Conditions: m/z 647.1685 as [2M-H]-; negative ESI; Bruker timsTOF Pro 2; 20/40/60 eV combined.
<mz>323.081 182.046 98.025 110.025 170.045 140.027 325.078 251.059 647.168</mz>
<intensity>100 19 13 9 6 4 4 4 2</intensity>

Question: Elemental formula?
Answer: C15H17ClN2O4
Question: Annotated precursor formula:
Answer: C30H33Cl2N4O8-
Question: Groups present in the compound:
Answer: carboxylic acid, amide, lactam, benzene ring, aryl chloride
Question: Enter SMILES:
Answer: Cc1ccc(Cl)cc1N1CC(C(=O)NCCC(=O)O)CC1=O
